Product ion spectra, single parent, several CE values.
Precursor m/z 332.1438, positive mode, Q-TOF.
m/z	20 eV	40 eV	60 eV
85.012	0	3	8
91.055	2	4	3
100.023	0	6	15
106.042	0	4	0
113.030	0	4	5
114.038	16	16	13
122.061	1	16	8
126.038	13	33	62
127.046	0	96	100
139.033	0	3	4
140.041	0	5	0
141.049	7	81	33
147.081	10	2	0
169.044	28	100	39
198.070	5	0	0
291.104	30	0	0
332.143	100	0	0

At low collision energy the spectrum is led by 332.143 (C17H22N3O2S+); at high energy, 127.046 (C6H9NS+) takes over.
1. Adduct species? [M+H]+
2. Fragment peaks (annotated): 291.104 C14H17N3O2S+, 169.044 C7H9N2OS+, 141.049 C6H9N2S+, 127.046 C6H9NS+, 126.038 C6H8NS+, 122.061 C7H8NO+, 114.038 C5H8NS+, 100.023 C4H6NS+
3. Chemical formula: C17H21N3O2S
4. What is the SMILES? c1(CNC(=O)NCc2sc(C)nc2C)ccccc1OCC=C
